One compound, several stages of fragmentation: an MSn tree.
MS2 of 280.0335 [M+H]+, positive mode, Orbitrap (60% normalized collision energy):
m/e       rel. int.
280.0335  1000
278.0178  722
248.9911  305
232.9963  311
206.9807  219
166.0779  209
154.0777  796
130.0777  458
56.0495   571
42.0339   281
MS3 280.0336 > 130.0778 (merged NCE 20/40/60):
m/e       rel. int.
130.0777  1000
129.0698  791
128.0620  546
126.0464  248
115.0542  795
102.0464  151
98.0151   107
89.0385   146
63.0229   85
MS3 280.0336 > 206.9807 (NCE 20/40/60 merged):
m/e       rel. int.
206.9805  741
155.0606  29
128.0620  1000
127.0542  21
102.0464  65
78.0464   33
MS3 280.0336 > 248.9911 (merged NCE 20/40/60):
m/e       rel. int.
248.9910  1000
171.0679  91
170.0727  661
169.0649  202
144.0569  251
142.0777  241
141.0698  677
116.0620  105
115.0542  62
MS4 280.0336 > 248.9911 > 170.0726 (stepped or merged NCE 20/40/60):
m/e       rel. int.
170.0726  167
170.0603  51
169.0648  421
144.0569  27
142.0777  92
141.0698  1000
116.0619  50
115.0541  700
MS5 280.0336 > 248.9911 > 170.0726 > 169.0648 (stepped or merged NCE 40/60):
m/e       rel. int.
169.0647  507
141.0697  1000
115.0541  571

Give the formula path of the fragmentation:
C13H15BrNO+ -(C3H5BrNO)-> C10H10+
C13H15BrNO+ -(C3H7NO)-> C10H8Br+
C13H15BrNO+ -(CH5N)-> C12H10BrO+ -(Br)-> C12H10O+ -(H)-> C12H9O+
FORMULA: C13H14BrNO
SMILES: O=C1c2cc(Br)ccc2CC12CCNCC2
